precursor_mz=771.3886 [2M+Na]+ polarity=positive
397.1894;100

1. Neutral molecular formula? C24H26N2O2
2. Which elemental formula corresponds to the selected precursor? C48H52N4NaO4+
3. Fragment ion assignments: 397.1894 C24H26N2NaO2+
4. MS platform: Bruker timsTOF Pro 2
5. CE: 40 eV
6. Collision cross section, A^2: 282.7
